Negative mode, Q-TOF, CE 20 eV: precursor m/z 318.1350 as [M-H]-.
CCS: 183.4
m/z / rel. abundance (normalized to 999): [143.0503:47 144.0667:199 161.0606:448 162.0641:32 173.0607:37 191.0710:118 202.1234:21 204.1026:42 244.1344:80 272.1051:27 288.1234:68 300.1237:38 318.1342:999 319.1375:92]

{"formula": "C17H21NO5", "smiles": "c1cccc2c1C(CC(=O)N1CCOC(CC(=O)O)C1)OCC2"}
